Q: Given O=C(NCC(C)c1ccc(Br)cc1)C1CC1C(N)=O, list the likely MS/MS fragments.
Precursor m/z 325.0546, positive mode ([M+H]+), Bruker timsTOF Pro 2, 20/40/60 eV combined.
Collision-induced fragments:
168.965 : 1.00 C7H6Br+
308.028 : 0.64 C14H15BrNO2+
117.071 : 0.42 C9H9+
118.078 : 0.34 C9H10+
112.039 : 0.26 C5H6NO2+
152.072 : 0.22 C8H10NO2+
196.997 : 0.21 C9H10Br+
90.047 : 0.16
94.029 : 0.06 C5H4NO+
CCS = 168.0
